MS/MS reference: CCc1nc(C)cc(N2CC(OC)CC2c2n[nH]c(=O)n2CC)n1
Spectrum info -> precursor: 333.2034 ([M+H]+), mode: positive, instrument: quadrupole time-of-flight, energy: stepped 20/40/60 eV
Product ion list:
121.077:50 = C7H9N2+,122.084:54 = C7H10N2+,136.051:46 = C6H6N3O+,138.103:40 = C7H12N3+,150.103:73 = C8H12N3+,162.103:146 = C9H12N3+,164.083:35 = C8H10N3O+,179.106:138,188.119:25 = C11H14N3+,194.130:144 = C10H16N3O+,305.173:81 = C14H21N6O2+,333.205:999 = C16H25N6O2+
CCS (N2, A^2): 179.4
